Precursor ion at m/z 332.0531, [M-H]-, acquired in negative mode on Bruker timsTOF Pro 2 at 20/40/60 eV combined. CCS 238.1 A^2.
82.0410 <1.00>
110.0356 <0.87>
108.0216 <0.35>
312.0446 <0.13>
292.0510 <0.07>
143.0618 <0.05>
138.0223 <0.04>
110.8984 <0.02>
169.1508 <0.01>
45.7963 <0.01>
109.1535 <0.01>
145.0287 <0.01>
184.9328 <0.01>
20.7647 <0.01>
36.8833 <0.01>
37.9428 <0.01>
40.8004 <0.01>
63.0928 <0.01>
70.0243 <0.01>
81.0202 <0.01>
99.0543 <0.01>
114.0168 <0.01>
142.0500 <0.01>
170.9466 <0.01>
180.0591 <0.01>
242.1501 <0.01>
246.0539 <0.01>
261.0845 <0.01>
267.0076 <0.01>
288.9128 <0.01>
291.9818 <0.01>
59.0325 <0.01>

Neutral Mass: 333.0604
Formula: C12H11ClF3N5O
Precursor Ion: C12H10ClF3N5O-
Rdbe: 8
Smiles: FC(F)(F)c1cnc(N2CCOCC2c2nc[nH]n2)c(Cl)c1
